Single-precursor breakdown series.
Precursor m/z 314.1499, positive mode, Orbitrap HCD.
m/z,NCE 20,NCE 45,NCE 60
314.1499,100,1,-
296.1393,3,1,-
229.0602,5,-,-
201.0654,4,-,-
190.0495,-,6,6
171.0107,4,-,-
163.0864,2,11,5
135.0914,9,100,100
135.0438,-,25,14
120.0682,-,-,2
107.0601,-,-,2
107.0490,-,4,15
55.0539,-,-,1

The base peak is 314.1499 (C17H20N3O3+) when the collision energy is low and 135.0914 (C8H11N2+) when it is high.
Precursor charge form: [M+H]+. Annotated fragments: 163.0864 C9H11N2O+, 135.0914 C8H11N2+, 135.0438 C8H7O2+, 107.0490 C7H7O+. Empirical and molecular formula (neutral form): C17H19N3O3. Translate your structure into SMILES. OC(=O)c1ccc(CNC(=O)Cc2cn3c(n2)CCCC3)cc1.
